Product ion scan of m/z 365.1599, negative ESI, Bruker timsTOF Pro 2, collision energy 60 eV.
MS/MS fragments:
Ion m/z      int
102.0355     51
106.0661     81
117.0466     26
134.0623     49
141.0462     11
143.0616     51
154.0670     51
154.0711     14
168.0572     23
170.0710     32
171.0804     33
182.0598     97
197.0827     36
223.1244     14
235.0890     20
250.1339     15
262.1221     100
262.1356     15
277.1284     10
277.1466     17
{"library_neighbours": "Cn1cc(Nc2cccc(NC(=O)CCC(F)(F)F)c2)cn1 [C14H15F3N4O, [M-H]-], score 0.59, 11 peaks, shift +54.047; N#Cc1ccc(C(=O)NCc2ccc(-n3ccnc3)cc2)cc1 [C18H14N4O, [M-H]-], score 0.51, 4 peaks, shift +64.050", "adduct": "[M-H]-", "neutral_mass": "366.1667", "candidate_formulas": "C14H27ClN4O5 (+0.5 ppm), C18H21F3N4O (+1.2 ppm), C20H30O2S2 (-4.2 ppm); 67 CHNOPSFCl formulas within 10 ppm", "formula": "C18H21F3N4O", "smiles": "Cn1cc(Nc2cccc(NC(=O)C3CCCCC3C(F)(F)F)c2)cn1"}
